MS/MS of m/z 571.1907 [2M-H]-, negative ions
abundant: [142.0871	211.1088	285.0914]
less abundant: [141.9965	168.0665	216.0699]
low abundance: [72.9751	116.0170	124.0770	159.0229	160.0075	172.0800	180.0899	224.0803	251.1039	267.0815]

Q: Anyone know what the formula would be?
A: C12H18N2O4S
Q: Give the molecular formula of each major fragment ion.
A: 285.0914 C12H17N2O4S-, 211.1088 C10H15N2O3-, 142.0871 C7H12NO2-
Q: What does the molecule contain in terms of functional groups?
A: carboxylic acid, amide, lactam, thioether
Q: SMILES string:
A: OC(=O)C1CCC(NC(=O)CN2CSCC2=O)CC1
Q: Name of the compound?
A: 4-[2-(4-oxo-1,3-thiazolidin-3-yl)acetamido]cyclohexane-1-carboxylic acid
Q: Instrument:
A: Bruker timsTOF Pro 2
Q: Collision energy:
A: 60 eV
Q: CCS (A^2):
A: 238.0
